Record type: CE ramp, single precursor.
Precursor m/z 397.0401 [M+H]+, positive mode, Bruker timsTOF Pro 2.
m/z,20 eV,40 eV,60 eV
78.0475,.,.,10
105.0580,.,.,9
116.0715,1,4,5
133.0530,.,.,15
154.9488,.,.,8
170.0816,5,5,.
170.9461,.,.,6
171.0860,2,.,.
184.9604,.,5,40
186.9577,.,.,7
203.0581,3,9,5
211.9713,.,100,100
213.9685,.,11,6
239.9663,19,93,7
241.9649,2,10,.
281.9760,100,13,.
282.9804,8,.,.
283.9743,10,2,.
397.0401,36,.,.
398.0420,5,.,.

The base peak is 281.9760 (C11H9BrNO3+) when the collision energy is low and 211.9713 (C8H7BrNO+) when it is high.
Q: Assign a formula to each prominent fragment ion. 281.9760 C11H9BrNO3+, 239.9663 C9H7BrNO2+, 211.9713 C8H7BrNO+, 184.9604 C7H6BrO+, 133.0530 C8H7NO+
Formula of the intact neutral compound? C16H17BrN2O5
SMILES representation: O=C(O)C1CCN(C(=O)CCN2C(=O)COc3cc(Br)ccc32)C1
